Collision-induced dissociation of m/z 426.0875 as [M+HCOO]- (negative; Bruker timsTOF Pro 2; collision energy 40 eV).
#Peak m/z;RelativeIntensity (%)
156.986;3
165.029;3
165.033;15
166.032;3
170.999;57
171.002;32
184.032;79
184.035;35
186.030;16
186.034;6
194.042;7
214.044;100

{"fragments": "214.044 C10H10ClFNO-, 171.002 C8H5ClFO-, 165.029 C7H5N2O3-, 156.986 C7H3ClFO-", "formula": "C17H17ClFN3O4", "groups": "amide, urea, benzene ring, morpholine, furan, aryl fluoride, aryl chloride", "smiles": "NC(=O)c1ccc(CNC(=O)N2CCOC(c3ccc(F)c(Cl)c3)C2)o1", "name": "N-[(5-carbamoylfuran-2-yl)methyl]-2-(3-chloro-4-fluorophenyl)morpholine-4-carboxamide"}
